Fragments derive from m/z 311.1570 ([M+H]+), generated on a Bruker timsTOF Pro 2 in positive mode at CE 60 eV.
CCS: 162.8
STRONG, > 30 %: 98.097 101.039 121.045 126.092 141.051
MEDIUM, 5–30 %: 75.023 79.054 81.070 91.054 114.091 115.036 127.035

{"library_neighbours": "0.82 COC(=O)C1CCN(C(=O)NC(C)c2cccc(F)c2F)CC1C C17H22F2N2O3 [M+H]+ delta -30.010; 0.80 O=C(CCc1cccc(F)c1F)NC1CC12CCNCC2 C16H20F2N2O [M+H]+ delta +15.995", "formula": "C16H20F2N2O2", "fragments": "141.051 C8H7F2+; 126.092 C7H12NO+; 121.045 C8H6F+; 101.039 C8H5+; 98.097 C6H12N+", "diagnostic_ions": "91.054 = benzyl/tropylium", "groups": "amide, benzene ring, piperidine, aryl fluoride", "smiles": "CC1CCC(C(N)=O)CN1C(=O)CCc1cccc(F)c1F"}
